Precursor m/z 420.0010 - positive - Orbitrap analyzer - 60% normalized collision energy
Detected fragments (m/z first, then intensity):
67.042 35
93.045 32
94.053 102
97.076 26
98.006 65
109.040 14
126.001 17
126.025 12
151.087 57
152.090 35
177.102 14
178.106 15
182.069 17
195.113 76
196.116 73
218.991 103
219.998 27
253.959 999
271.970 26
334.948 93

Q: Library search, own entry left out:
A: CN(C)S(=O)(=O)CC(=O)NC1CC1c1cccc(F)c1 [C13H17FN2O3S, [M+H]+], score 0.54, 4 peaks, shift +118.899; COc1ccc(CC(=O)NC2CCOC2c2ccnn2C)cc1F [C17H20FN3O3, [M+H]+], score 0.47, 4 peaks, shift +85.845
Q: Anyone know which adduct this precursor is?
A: [M+H]+
Q: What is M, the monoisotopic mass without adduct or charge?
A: 418.9932
Q: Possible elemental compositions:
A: C15H15Cl2N3O3S2 (+1.3 ppm), C20H9Cl2F2NO3 (+2.3 ppm), C14H11Cl2N3O8 (+3.4 ppm); 127 CHNOPSFCl formulas within 5 ppm
Q: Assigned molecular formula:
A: C15H15Cl2N3O3S2
Q: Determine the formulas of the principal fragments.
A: 334.948 C11H9Cl2N2O2S2+, 253.959 C11H6Cl2NS+, 98.006 C4H4NS+
Q: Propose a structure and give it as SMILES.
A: CCCNC(=O)NS(=O)(=O)c1cnccc1Sc1ccc(Cl)c(Cl)c1
